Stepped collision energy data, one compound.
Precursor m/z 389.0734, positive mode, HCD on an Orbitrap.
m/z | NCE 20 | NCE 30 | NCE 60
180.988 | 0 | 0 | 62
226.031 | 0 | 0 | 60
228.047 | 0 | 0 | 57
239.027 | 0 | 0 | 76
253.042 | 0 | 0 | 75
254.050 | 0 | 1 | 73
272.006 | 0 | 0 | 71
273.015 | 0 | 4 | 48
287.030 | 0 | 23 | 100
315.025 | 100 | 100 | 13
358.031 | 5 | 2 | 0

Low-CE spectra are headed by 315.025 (C15H11N2O2S2+); high-CE spectra are headed by 287.030 (C14H11N2OS2+).
ADDUCT: [M+H]+
FRAGMENTS: 315.025 C15H11N2O2S2+, 287.030 C14H11N2OS2+, 273.015 C13H9N2OS2+, 272.006 C13H8N2OS2+, 180.988 C7H5N2S2+
FORMULA: C17H16N4O3S2
SMILES: CNC(=O)NC(=O)CSc1ncnc2scc(-c3cccc(OC)c3)c12
